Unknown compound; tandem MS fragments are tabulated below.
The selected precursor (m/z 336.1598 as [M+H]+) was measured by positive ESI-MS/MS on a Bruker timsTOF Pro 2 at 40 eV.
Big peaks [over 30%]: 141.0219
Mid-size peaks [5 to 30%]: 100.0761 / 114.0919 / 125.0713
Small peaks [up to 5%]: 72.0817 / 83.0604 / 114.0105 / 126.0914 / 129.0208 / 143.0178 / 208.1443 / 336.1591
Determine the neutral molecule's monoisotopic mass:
335.1513
Elemental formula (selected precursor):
C16H23ClN5O+
Fragment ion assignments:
141.0219 C6H6ClN2+, 125.0713 C6H9N2O+, 114.0919 C6H12NO+
How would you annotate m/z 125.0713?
C6H9N2O+
The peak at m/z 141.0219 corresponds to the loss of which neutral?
C10H17N3O
Any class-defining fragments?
100.0761 = methylene-morpholinium
Neutral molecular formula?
C16H22ClN5O
Determine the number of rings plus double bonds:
8
Groups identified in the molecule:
tertiary amine, aniline nitrogen, pyridine, morpholine, pyrazole, aryl chloride
Connectivity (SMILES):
CCN1CCOC(CNc2ccncc2Cl)C1c1ccnn1C
